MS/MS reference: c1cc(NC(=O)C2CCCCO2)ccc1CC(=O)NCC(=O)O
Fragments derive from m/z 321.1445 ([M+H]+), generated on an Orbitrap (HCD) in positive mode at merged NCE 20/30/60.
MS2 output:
> 41.0384  4 <C3H5+>
> 43.0177  11 <C2H3O+>
> 57.0332  2 <C3H5O+>
> 57.0696  27 <C4H9+>
> 67.0539  27 <C5H7+>
> 76.0390  9 <C2H6NO2+>
> 85.0645  100 <C5H9O+>
> 106.0648  89 <C7H8N+>
> 134.0598  15 <C8H8NO+>
> 163.0863  4 <C9H11N2O+>
> 190.1226  4 <C12H16NO+>
> 209.0920  50 <C10H13N2O3+>
> 218.1176  81 <C13H16NO2+>
> 246.1124  46 <C14H16NO3+>
> 275.1389  2 <C15H19N2O3+>
> 321.1437  6 <C16H21N2O5+>
